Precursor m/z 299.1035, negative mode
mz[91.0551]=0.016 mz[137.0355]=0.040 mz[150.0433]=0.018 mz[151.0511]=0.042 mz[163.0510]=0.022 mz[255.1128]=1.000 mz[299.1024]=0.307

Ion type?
[M-H]-
Which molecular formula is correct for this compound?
C16H16N2O4
Peak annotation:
255.1128 C15H15N2O2-, 151.0511 C7H7N2O2-, 137.0355 C6H5N2O2-
Annotated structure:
O=C(O)c1cc([N+](=O)[O-])ccc1NCCCc1ccccc1
Putative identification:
NPPB
Instrument:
Orbitrap ID-X
Collision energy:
20% (normalized)
